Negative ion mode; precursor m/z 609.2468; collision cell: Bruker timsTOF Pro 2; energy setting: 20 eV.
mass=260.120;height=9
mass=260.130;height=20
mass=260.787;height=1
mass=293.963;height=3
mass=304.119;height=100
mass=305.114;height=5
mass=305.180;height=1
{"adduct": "[2M-H]-", "formula": "C16H19NO5", "smiles": "O=C(O)C1c2ccoc2CCN1C(=O)C1OCC2CCCC21"}
